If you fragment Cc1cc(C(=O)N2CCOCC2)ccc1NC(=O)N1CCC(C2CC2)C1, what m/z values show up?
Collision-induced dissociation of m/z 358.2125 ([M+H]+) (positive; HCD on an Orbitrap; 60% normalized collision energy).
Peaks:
(55.0541 4)|(67.0541 6)|(70.0286 7)|(93.0697 2)|(95.0853 8)|(104.0493 10)|(150.0548 3)|(160.0391 100)
